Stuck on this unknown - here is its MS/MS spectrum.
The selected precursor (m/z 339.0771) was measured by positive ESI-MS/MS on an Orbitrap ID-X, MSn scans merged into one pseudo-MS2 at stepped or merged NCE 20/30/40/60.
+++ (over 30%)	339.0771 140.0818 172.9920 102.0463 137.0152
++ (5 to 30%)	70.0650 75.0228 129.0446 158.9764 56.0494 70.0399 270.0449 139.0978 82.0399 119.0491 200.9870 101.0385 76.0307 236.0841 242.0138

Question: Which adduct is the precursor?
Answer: [M+H]+
Question: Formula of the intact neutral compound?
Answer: C15H16Cl2N4O
Question: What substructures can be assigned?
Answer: amide; benzene ring; aryl chloride
Question: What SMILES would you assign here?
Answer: O=C(CCc1c(Cl)cccc1Cl)N1CC(Cn2ccnn2)C1
